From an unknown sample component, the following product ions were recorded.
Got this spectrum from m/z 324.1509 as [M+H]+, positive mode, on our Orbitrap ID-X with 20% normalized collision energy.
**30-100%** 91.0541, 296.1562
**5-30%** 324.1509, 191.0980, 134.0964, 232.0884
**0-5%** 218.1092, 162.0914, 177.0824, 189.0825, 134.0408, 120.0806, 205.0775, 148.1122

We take [M+H]+, so the intact neutral weighs 324.1509 - 1.0073 = 323.1436 Da.
19 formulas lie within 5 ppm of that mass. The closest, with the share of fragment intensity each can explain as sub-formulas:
C19H18FN3O +0.7 ppm, 100%
C12H26N3O3PS +1.2 ppm, 86%
C9H16F3N9O +2.0 ppm, 100%
C16H19F2N3O2 -2.8 ppm, 100%
C17H23FNO2P -4.4 ppm, 100%
Product-ion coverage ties C19H18FN3O with C9H16F3N9O; formula assigned as C19H18FN3O (+0.7 ppm, RDBE 12).
Product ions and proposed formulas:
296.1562 C18H19FN3+, loss of carbon monoxide (CO)
232.0884 C12H11FN3O+, loss of toluene (C7H8)
191.0980 C11H12FN2+, loss of C8H7NO
134.0964 C9H12N+, loss of C10H7FN2O
91.0541 C7H7+, loss of C12H12FN3O; benzyl/tropylium
Bond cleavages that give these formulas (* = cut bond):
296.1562 *CN(CCN(*)Cc1ccccc1)Cc1ccc(C#N)cc1F
232.0884 *N1CCN(Cc2ccc(C#N)cc2F)CC1=O
191.0980 *CCN(C*)Cc1ccc(C#N)cc1F
134.0964 *CCN(*)Cc1ccccc1
Spectrum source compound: N#Cc1ccc(CN2CCN(Cc3ccccc3)C(=O)C2)c(F)c1, C19H18FN3O.
